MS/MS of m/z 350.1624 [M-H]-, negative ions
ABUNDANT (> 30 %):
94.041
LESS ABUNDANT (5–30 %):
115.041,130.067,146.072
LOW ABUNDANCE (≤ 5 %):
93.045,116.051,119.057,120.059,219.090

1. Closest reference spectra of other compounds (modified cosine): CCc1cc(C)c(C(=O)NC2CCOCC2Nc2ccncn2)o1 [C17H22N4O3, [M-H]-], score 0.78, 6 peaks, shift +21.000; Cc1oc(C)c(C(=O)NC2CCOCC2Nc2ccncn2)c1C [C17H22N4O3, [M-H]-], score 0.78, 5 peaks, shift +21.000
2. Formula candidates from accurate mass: C19H21N5O2 (+0.4 ppm), C14H24F3N5S (-2.2 ppm), C11H25F4N5OS (-5.5 ppm), C14H19F2N9 (-9.9 ppm), C17H31Cl2NO2 (-10.0 ppm); 40 CHNOPSFCl formulas within 10 ppm
3. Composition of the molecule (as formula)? C19H21N5O2
4. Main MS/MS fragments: 219.090 C10H11N4O2-; 146.072 C8H8N3-; 130.067 C9H8N-; 115.041 C8H5N-; 94.041 C4H4N3-
5. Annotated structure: Cn1ccc2c(C(=O)NC3CCOCC3Nc3ccncn3)cccc21
6. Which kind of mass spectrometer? Bruker timsTOF Pro 2
7. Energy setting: 60 eV
8. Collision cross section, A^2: 190.1
